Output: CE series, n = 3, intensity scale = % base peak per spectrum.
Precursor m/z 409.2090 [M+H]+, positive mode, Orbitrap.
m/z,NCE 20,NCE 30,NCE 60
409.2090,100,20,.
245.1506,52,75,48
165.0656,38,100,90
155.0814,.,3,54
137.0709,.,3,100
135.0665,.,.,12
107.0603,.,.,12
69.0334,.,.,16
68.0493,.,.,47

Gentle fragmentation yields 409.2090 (C20H25N8O2+) as the main ion, while stronger fragmentation makes 137.0709 (C7H9N2O+) the main ion.
FORMULA: C20H24N8O2
SMILES: Cc1ncn(CC(=O)N2CC3CN(c4ncnc5c4ncn5C)CC3C2)c(=O)c1C
